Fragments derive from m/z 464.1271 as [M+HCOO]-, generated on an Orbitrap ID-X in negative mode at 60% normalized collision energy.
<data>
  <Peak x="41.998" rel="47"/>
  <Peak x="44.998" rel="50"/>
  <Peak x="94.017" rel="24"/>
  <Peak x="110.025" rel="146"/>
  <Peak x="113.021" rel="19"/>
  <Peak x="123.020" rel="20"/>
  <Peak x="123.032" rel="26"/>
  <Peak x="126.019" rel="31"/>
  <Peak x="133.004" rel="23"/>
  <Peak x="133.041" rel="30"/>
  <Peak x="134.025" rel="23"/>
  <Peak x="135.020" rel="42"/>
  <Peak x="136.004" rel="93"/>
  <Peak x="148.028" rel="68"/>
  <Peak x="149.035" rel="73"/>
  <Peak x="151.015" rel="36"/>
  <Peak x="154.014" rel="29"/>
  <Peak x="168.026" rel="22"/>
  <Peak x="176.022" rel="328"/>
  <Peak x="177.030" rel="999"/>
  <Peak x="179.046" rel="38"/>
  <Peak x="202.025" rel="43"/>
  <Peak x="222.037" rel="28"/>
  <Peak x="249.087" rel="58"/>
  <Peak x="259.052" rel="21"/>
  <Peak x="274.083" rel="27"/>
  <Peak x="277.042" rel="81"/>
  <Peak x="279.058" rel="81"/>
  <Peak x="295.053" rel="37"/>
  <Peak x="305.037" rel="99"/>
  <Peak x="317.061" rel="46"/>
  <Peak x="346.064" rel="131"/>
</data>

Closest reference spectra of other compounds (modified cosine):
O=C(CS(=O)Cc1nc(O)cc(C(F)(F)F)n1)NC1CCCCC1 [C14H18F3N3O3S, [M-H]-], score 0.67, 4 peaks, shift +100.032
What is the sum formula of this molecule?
C20H19F2N3O5
Main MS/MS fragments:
177.030 C8H5N2O3-; 136.004 C6H2NO3-; 110.025 C5H4NO2-
Notable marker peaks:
41.998 = cyanate
Identify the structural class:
Pyridines and derivatives / Pyridinecarboxylic acids and derivatives
What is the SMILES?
N12C(=O)c3c(O)c(=O)c(C(=O)NCc4ccc(F)cc4F)cn3CC1OCCC2C
Identity:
Dolutegravir
